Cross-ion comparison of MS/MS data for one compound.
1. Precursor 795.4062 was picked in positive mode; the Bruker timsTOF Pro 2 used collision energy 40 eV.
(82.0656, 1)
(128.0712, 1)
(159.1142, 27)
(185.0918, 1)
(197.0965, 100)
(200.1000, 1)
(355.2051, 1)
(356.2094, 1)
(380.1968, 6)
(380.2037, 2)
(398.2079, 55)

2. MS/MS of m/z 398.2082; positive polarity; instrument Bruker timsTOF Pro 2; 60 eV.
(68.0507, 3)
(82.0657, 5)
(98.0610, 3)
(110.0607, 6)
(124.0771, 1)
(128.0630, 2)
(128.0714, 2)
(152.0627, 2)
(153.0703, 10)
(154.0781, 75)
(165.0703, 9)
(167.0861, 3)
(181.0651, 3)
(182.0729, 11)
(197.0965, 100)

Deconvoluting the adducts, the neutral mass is 397.1995 from 795.4062 as [2M+H]+, 397.2009 from 398.2082 as [M+H]+.
{"formula": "C22H27N3O4", "fragments": "from the [2M+H]+ precursor, 398.2079 C22H28N3O4+; 380.1968 C22H26N3O3+; 197.0965 C14H13O+; 159.1142 C7H15N2O2+", "smiles": "CNC(=O)CC1CN(C(=O)NCc2ccc(-c3cccc(OC)c3)cc2)CC1O"}
